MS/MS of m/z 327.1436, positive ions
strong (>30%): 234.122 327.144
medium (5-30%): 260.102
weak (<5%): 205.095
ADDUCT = [M+H]+
CANDIDATE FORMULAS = C15H17F3N4O (+2.7 ppm), C9H22N6O5S (-2.8 ppm), C15H20F2N4S (-4.1 ppm); 47 CHNOPSFCl formulas within 10 ppm
FORMULA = C15H17F3N4O
PRECURSOR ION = C15H18F3N4O+
FRAGMENTS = 260.102 C11H13F3N3O+; 234.122 C10H15F3N3+
RDBE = 8
GROUPS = amide; piperidine; imidazole; trifluoromethyl
NAME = 3-[1-methyl-4-(trifluoromethyl)-1H-imidazol-2-yl]-1-(1H-pyrrole-2-carbonyl)piperidine
SMILES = Cn1cc(C(F)(F)F)nc1C1CCCN(C(=O)c2ccc[nH]2)C1
INSTRUMENT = Bruker timsTOF Pro 2
COLLISION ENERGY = 20 eV
CCS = 167.8
